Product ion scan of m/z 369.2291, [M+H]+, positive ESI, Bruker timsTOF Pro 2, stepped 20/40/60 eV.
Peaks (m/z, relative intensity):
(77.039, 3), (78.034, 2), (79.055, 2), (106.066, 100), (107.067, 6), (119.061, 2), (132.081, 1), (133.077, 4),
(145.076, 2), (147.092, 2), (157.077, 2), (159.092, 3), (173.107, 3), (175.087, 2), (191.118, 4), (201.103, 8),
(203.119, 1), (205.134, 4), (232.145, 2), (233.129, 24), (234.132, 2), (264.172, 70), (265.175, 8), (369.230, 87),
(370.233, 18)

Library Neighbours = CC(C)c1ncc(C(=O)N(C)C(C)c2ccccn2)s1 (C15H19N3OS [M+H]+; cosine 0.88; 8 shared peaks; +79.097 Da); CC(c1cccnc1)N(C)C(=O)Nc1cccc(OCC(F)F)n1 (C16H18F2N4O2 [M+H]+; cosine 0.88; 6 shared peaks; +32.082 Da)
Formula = C21H28N4O2
Name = 1-[1-(2-methoxyethyl)-1H-pyrazol-5-yl]-N-methyl-N-[2-(pyridin-4-yl)ethyl]bicyclo[2.1.1]hexane-5-carboxamide
Smiles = COCCn1nccc1C12CCC(C1)C2C(=O)N(C)CCc1ccncc1
